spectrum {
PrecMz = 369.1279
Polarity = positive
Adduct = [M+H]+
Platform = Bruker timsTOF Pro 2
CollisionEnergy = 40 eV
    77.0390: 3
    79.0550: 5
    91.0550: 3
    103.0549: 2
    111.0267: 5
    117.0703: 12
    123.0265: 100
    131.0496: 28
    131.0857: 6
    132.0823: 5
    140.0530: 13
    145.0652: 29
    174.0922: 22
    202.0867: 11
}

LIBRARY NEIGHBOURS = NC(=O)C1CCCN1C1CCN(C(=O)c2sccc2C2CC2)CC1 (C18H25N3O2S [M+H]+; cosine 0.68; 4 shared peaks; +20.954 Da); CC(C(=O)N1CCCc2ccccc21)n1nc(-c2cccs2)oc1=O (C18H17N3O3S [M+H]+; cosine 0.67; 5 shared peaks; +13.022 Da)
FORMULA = C20H20N2O3S
FRAGMENTS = 174.0922 C11H12NO+; 145.0652 C10H9O+; 140.0530 C7H10NS+; 131.0496 C9H7O+; 123.0265 C7H7S+
SMILES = CC1(c2ccccc2)CC(=O)N(CC(=O)N2CCc3sccc3C2)C1=O
NAME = 3-methyl-1-(2-oxo-2-{4H,5H,6H,7H-thieno[3,2-c]pyridin-5-yl}ethyl)-3-phenylpyrrolidine-2,5-dione
